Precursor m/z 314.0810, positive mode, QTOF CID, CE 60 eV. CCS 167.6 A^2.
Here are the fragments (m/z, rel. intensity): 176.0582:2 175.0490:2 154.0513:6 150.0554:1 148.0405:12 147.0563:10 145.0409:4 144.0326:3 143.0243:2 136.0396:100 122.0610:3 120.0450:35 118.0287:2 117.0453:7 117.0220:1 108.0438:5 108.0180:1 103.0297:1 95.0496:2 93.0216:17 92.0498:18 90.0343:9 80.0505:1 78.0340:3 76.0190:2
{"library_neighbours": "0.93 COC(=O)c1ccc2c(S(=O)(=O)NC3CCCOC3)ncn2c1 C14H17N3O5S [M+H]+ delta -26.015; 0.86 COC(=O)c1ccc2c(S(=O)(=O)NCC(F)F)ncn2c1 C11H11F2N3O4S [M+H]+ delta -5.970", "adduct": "[M+H]+", "candidate_formulas": "C12H15N3O5S (+1.5 ppm), C14H12N5O2P (+2.8 ppm), C17H12FNO4 (-4.2 ppm), C12H15F4NO2S (-7.2 ppm), C8H17ClN5O4P (+9.8 ppm); 60 CHNOPSFCl formulas within 10 ppm", "formula": "C12H15N3O5S", "rdbe": "7", "smiles": "c1c(C(=O)OC)ccc2c(S(=O)(=O)NCC(C)O)ncn12"}
